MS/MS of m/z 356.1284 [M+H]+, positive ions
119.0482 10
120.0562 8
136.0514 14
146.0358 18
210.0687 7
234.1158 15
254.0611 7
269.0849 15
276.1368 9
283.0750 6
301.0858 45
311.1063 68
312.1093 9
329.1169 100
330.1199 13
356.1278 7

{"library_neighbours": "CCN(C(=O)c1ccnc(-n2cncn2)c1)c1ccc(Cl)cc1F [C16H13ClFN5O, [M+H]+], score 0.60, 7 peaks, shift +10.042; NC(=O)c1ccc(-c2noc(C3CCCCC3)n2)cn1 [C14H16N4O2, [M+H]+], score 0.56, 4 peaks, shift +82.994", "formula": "C18H18ClN5O", "smiles": "CCc1ccc(Cl)c(CC)c1NC(=O)c1ccnc(-n2cncn2)c1", "instrument": "Bruker timsTOF Pro 2", "collision_energy": "40 eV", "ccs": "197.4"}
